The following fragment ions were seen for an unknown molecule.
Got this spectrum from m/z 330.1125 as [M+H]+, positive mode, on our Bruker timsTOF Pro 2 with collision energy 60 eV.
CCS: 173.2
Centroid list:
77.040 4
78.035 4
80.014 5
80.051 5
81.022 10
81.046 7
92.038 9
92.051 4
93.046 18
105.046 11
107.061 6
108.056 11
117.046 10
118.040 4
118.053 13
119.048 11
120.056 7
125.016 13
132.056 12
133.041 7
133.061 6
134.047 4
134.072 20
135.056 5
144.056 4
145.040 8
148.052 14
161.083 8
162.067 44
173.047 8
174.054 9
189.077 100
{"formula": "C16H16ClN5O", "groups": "amide; benzene ring; pyrazole; aryl chloride", "smiles": "Cc1nn(C)c(-n2cccn2)c1C(=O)NCc1ccccc1Cl"}
